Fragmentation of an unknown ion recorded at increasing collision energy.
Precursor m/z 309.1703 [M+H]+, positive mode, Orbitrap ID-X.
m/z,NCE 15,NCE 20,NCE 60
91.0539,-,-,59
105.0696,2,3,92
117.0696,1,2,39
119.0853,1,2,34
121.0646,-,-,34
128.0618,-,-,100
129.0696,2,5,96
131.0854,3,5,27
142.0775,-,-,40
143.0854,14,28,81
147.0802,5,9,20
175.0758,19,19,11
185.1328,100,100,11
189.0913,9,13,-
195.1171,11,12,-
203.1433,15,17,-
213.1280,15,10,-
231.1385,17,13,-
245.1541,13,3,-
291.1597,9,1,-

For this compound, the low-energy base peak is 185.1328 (C14H17+) and the high-energy base peak is 128.0618 (C10H8+).
Fragments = 245.1541 C16H21O2+; 231.1385 C15H19O2+; 213.1280 C15H17O+; 203.1433 C14H19O+; 195.1171 C15H15+; 189.0913 C12H13O2+; 185.1328 C14H17+; 175.0758 C11H11O2+
Formula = C17H24O5
Smiles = C=C1C(=O)OC2CC(C)=C(C(C)CCCOC(C)=O)C(O)C12
Name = Inulicin
